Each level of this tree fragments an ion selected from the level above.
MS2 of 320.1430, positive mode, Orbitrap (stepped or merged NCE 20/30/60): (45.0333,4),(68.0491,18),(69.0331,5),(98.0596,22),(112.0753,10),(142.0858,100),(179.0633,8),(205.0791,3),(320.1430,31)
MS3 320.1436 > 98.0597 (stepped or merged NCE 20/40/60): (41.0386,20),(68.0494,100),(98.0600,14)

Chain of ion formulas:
C16H22N3O2S+ -(C11H14N2OS)-> C5H8NO+
Which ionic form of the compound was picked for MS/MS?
[M+H]+
What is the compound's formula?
C16H21N3O2S
Tentative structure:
Cc1nn(CCNC(=O)C2CCOC2)c(C)c1-c1cccs1
